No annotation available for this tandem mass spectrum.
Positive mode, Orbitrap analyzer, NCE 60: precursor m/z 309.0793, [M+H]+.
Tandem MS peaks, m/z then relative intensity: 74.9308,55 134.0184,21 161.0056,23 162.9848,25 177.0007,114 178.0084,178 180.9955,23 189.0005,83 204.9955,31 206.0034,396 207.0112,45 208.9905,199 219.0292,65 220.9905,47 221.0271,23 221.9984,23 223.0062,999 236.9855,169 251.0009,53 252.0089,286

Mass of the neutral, [M+H]+ basis: 309.0793 - 1.0073 = 308.0720 Da
Within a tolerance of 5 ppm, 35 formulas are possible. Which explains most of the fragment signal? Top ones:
C9H15F3O8 +0.4 ppm, 95%
C15H16O5S +0.6 ppm, 98%
C13H18F2O2S2 +1.3 ppm, 83%
C17H13N2O2P +1.8 ppm, 80%
Going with C15H16O5S here - most fragments fit it, +0.6 ppm off, RDBE 8.
Working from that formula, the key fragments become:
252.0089 C11H8O5S+, loss of C4H9
223.0062 C10H7O4S+, loss of C5H10O
206.0034 C10H6O3S+, loss of C5H11O2
178.0084 C9H6O2S+, loss of C6H11O3
177.0007 C9H5O2S+, loss of C6H12O3
Predicted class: Isothiochromenes
Everything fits COc1ccc2cc(C(=O)OC(C)C)sc(=O)c2c1OC, a C15H16O5S molecule.
